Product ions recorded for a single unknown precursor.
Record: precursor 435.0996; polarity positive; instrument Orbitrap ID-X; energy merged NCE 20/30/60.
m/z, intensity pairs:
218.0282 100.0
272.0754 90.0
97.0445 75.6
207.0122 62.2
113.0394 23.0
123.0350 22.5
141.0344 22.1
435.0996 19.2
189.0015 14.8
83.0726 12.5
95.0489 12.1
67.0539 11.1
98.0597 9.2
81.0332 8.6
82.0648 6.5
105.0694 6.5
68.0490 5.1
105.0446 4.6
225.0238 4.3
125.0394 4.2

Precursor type [M+H]+; M(neutral) = 435.0996 - 1.0073 = 434.0923 Da.
Taking C18H18F4N2O4S from the 159 candidates at 5 ppm (0.0 ppm error, RDBE 9).
With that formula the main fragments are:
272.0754 C12H15FNO3S+, loss of C6H4F3NO
218.0282 C8H9FNO3S+, loss of C10H10F3NO
189.0015 C7H6FO3S+, loss of C11H13F3N2O
113.0394 C6H6FO+, loss of C12H13F3N2O3S
97.0445 C6H6F+, loss of C12H13F3N2O4S
Fragment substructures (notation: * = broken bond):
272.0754 *CC1CCN(S(=O)(=O)c2cc(F)ccc2OC)C1
189.0015 *S(=O)(=O)c1cc(F)ccc1OC
113.0394 *Oc1ccc(F)cc1*
97.0445 *c1ccc(F)cc1*
Identified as 2-{[1-(5-fluoro-2-methoxybenzenesulfonyl)pyrrolidin-3-yl]methoxy}-6-(trifluoromethyl)pyridine (C18H18F4N2O4S); SMILES: COc1ccc(F)cc1S(=O)(=O)N1CCC(COc2cccc(C(F)(F)F)n2)C1
